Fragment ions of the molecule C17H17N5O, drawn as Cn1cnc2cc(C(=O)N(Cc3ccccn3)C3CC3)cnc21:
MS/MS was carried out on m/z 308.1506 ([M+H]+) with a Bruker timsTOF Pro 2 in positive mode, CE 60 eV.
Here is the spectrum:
masses = [132.0559, 105.0449, 160.0507, 91.0295, 78.0340, 117.0324, 64.0184]
heights = [100, 18, 18, 17, 6, 5, 4]
ann = ["C7H6N3+", "C6H5N2+", "C8H6N3O+", "", "C5H4N+", "", "C4H2N+"]
CCS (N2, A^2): 173.5
